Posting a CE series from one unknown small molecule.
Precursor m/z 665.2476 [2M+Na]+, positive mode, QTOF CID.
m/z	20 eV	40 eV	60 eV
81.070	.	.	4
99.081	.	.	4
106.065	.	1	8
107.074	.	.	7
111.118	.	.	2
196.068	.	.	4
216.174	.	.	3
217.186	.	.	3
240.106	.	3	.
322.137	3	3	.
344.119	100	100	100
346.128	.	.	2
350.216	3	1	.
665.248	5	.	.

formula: C16H17F2N3O2
smiles: CC1(C)CCC(C(=O)Nc2cc(-c3cccc(F)c3F)n[nH]2)O1
name: N-[3-(2,3-difluorophenyl)-1H-pyrazol-5-yl]-5,5-dimethyloxolane-2-carboxamide
